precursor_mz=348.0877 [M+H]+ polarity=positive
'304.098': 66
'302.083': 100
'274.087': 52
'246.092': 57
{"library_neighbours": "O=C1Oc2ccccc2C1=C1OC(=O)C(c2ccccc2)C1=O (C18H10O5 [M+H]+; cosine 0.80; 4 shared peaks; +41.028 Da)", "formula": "C20H13NO5", "fragments": "304.098 C19H14NO3+, 302.083 C19H12NO3+, 274.087 C18H12NO2+", "name": "6-Aminofluorescein", "smiles": "Nc1ccc2c(c1)C1(OC2=O)c2ccc(O)cc2Oc2cc(O)ccc21", "instrument": "Orbitrap ID-X", "collision_energy": "NCE 75%"}
